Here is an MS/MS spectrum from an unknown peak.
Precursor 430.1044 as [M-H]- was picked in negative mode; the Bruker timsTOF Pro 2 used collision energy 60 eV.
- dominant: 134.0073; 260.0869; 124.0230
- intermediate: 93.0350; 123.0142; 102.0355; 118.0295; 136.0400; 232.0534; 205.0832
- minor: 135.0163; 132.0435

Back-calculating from [M-H]-, 430.1044 + 1.0073 yields a neutral mass of 431.1117 Da.
formula_candidates=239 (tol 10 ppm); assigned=C21H19F2N3O3S; error=+0.4 ppm; rdbe=13
Fragments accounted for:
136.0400 C7H6NO2-, loss of C14H12F2N2OS
134.0073 C7H4NS-, loss of C14H14F2N2O3
118.0295 C7H4NO-, loss of C14H14F2N2O2S
93.0350 C6H5O-, loss of C15H13F2N3O2S
The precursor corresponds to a C21H19F2N3O3S species with structure O=C(NCC(=O)N1CCCC1c1nc2ccccc2s1)c1ccccc1OC(F)F.
